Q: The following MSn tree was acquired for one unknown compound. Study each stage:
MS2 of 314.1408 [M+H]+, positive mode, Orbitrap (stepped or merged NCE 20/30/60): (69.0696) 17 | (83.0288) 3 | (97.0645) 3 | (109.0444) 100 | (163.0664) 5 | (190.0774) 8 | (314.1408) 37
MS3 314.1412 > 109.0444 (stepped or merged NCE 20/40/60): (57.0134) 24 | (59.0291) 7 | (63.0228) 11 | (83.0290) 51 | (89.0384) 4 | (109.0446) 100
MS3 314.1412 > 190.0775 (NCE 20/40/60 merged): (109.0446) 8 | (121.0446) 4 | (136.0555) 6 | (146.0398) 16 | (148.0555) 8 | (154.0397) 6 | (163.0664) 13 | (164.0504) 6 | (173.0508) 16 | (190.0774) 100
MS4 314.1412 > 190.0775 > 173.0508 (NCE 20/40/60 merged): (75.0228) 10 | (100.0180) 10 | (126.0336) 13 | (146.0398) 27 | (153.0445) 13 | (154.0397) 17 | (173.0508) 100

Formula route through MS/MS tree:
C16H17FN5O+ -(C9H11N5O)-> C7H6F+
FORMULA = C16H16FN5O
SMILES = Fc1cccc(Cn2cc(-c3noc(C4CCCC4)n3)nn2)c1
NAME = 5-CYCLOPENTYL-3-{1-[(3-FLUOROPHENYL)METHYL]-1H-1,2,3-TRIAZOL-4-YL}-1,2,4-OXADIAZOLE
